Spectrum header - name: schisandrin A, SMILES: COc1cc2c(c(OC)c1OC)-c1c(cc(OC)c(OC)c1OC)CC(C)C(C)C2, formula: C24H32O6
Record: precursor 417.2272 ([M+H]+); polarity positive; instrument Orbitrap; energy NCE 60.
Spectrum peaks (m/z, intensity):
# Ion m/z,norm. int.
301.1081,100
285.1131,80
242.0943,67
241.0866,27
258.0892,26
270.0894,24
273.1129,18
316.1315,18
257.0813,15
227.0707,14
271.0972,14
286.0849,14
255.1021,13
300.1005,11
317.1031,10
213.0914,9
243.0656,9
55.0541,8
272.1053,8
240.0790,8
